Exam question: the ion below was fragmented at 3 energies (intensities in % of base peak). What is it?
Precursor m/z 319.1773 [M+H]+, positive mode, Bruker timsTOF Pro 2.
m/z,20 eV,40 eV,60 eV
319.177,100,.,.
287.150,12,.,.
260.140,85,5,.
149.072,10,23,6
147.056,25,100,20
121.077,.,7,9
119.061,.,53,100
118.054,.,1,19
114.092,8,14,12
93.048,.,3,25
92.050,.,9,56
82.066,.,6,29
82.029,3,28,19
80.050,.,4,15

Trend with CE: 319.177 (C16H23N4O3+) dominant early, 119.061 (C7H7N2+) dominant late.
{"fragments": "287.150 C15H19N4O2+, 260.140 C14H18N3O2+, 149.072 C8H9N2O+, 147.056 C8H7N2O+, 119.061 C7H7N2+, 118.054 C7H6N2+, 114.092 C6H12NO+, 92.050 C6H6N+", "formula": "C16H22N4O3", "name": "1-(2-cyclopropylpyrimidine-5-carbonyl)-2-(methoxymethyl)-N-methylpyrrolidine-2-carboxamide", "smiles": "CNC(=O)C1(COC)CCCN1C(=O)c1cnc(C2CC2)nc1"}
